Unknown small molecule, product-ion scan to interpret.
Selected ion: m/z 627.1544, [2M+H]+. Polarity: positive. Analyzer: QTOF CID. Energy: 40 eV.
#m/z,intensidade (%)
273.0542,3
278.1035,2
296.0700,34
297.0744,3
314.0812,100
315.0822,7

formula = C15H12ClN5O
smiles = Cc1ncc(Cl)c(C(=O)Nc2cccc(-c3ccn[nH]3)c2)n1
name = 5-chloro-2-methyl-N-[3-(1H-pyrazol-5-yl)phenyl]pyrimidine-4-carboxamide
